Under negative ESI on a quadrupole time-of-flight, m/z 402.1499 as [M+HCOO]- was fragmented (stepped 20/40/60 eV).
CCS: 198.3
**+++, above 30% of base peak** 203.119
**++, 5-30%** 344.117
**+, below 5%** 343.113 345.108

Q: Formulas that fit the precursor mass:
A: C19H23N3O2S (+1.7 ppm), C9H21F2N9O2S (+2.8 ppm), C9H24FN9OS2 (-3.4 ppm), C13H28NO8P (-10.0 ppm); 68 CHNOPSFCl formulas within 10 ppm
Q: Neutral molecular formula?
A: C19H23N3O2S
Q: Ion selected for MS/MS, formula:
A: C20H24N3O4S-
Q: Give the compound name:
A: 4-benzamido-N-[1-(thiophen-2-yl)ethyl]piperidine-1-carboxamide
Q: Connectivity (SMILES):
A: CC(NC(=O)N1CCC(NC(=O)c2ccccc2)CC1)c1cccs1
